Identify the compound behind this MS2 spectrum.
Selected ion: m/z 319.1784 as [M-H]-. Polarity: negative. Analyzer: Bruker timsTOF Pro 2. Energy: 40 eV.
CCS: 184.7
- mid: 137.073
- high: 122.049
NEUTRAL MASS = 320.1848
PRECURSOR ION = C16H23N4O3-
FRAGMENTS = 137.073 C7H9N2O-; 122.049 C6H6N2O-
FORMULA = C16H24N4O3
RDBE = 7
GROUPS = amide, methoxy, urea, pyridine, piperidine
SMILES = COc1ncc(C)cc1NC(=O)NCC1CCN(C(C)=O)CC1
NAME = 1-[(1-acetylpiperidin-4-yl)methyl]-3-(2-methoxy-5-methylpyridin-3-yl)urea
